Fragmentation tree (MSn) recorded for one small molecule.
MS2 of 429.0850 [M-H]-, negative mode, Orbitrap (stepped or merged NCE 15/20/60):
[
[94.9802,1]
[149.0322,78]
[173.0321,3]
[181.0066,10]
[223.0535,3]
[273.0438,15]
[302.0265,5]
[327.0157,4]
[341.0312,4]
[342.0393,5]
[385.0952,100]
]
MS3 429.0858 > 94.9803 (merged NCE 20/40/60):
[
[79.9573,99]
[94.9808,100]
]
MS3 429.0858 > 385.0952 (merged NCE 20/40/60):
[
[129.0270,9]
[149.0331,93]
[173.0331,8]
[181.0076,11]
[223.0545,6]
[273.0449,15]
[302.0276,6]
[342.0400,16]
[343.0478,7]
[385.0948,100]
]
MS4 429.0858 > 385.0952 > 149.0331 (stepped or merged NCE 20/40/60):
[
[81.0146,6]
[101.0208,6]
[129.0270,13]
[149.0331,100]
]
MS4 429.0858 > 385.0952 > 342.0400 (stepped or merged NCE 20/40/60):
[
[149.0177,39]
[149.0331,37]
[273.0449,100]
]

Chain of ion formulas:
C17H16F3N4O4S- -(CO2)-> C16H16F3N4O2S- -(C11H12N2O2S)-> C5H4F3N2-
C17H16F3N4O4S- -(CO2)-> C16H16F3N4O2S- -(C3H7)-> C13H9F3N4O2S-
Formula	C17H17F3N4O4S
Smiles	n1(C(C)C)c(=O)n(C)c(=O)c2c(C(=O)O)c(Cc3c(C(F)(F)F)n[nH]c3C)sc21
